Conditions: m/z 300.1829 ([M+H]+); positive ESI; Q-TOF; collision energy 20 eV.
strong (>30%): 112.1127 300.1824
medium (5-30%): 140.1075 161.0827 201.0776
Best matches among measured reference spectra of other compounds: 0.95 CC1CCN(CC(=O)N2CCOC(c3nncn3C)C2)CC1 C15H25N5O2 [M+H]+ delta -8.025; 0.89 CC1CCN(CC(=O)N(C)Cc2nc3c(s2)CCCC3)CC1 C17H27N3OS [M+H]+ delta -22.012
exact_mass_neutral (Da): 299.1746
Which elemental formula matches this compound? C16H21N5O
Exercise: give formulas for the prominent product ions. 201.0776 C10H9N4O+; 161.0827 C8H9N4+; 140.1075 C8H14NO+; 112.1127 C7H14N+
How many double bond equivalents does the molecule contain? 9
Report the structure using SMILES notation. CC1CCC(C)N1CC(=O)Nc1c[nH]nc1-c1ccccn1
